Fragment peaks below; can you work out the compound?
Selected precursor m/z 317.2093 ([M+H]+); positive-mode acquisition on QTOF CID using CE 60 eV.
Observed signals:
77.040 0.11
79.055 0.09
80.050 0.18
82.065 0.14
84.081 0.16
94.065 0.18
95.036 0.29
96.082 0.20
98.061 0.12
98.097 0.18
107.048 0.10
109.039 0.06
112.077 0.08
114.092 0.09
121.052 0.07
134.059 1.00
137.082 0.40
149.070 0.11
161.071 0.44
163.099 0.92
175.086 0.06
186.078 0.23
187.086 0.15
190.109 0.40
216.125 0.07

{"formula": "C16H24N6O", "smiles": "CCCc1cc(NCC2CN(C3CC3)CCO2)n2ncnc2n1"}
